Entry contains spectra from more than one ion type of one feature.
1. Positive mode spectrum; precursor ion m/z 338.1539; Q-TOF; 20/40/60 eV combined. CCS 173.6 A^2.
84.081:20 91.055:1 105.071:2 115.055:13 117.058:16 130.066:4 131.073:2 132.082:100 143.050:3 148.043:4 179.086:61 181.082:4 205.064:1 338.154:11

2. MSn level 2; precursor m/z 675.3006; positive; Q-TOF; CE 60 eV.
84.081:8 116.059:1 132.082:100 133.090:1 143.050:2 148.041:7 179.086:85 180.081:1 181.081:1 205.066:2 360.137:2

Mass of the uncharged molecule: 337.1466 from 338.1539 as [M+H]+; 337.1467 from 675.3006 as [2M+H]+.
{"formula": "C16H23N3O3S", "fragments": "from the [2M+H]+ precursor, 132.082 C9H10N+, 84.081 C5H10N+", "name": "1-(2-amino-2,3-dihydro-1H-indene-2-carbonyl)-N-methylpiperidine-3-sulfonamide", "smiles": "CNS(=O)(=O)C1CCCN(C(=O)C2(N)Cc3ccccc3C2)C1"}
